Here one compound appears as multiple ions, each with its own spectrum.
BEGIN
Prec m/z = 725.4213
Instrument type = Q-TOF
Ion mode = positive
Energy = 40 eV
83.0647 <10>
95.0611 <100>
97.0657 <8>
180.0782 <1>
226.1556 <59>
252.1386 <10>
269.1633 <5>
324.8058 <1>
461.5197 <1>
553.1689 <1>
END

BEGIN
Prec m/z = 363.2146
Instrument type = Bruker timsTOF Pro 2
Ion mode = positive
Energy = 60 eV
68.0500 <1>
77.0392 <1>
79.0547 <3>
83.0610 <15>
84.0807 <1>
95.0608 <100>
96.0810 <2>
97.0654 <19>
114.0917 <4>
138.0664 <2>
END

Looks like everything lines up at 362.2070 from 725.4213 as [2M+H]+, 362.2073 from 363.2146 as [M+H]+ neutral.
Formula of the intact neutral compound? C17H26N6O3
Fragmentation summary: from the [M+H]+ precursor, 114.0917 C6H12NO+, 97.0654 C6H9O+, 95.0608 C5H7N2+, 83.0610 C4H7N2+
Which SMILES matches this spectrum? Cc1n[nH]cc1CNC(=O)NC(c1nc(C(C)C)no1)C1CCOCC1
